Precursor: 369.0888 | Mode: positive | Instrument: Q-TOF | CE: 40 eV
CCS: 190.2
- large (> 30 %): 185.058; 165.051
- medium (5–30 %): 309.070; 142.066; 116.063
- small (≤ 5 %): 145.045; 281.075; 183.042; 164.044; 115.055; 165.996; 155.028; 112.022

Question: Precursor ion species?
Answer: [M+H]+
Question: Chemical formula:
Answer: C17H15F3N2O2S
Question: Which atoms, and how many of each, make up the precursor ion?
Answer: C17H16F3N2O2S+
Question: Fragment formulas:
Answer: 309.070 C17H13N2O2S+; 185.058 C10H8F3+; 165.051 C10H7F2+; 142.066 C10H8N+; 116.063 C9H8+
Question: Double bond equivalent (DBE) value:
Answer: 10
Question: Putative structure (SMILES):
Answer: C1CC1(C(=O)Nc1cc(C(N)=O)sc1C)c1cccc(C(F)(F)F)c1
